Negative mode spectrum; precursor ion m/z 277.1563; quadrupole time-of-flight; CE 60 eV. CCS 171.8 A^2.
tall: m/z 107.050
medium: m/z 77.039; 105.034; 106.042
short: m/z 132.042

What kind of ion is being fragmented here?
[M-H]-
Calculated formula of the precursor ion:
C15H21N2O3-
Main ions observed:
107.050 C7H7O-, 106.042 C7H6O-, 77.039 C6H5-
MolecularFormula:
C15H22N2O3
What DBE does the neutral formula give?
6
Please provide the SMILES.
N1(CCCNC(=O)c2cc(C)ccc2O)CCOCC1
